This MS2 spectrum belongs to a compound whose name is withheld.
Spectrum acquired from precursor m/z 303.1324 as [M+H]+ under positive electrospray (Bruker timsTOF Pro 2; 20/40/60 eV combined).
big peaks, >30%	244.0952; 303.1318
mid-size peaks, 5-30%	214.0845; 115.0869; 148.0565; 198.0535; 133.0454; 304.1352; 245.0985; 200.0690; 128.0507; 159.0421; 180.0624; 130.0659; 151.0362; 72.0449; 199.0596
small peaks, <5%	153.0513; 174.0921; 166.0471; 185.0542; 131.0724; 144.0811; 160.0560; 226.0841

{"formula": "C14H17F3N2O2", "smiles": "CNC(=O)CN1CCOC(c2ccccc2C(F)(F)F)C1", "name": "N-methyl-2-{2-[2-(trifluoromethyl)phenyl]morpholin-4-yl}acetamide"}
